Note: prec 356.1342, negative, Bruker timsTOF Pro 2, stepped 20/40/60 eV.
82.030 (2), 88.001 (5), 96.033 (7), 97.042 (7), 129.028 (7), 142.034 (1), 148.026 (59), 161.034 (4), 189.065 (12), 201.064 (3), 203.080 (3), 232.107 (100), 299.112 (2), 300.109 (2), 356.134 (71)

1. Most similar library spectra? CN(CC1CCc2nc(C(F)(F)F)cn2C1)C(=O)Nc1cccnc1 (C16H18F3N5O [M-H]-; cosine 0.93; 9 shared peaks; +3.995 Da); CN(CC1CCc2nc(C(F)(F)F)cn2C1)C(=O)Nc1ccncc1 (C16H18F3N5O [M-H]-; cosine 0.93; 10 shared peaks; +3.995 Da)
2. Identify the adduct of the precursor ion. [M-H]-
3. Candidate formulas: C15H18F3N5O2 (+0.6 ppm), C19H26Cl2FN (-3.2 ppm), C11H25FN5O3PS (+4.2 ppm); 64 CHNOPSFCl formulas within 10 ppm
4. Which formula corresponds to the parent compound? C15H18F3N5O2
5. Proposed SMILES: Cc1conc1NC(=O)N(C)CC1CCc2nc(C(F)(F)F)cn2C1
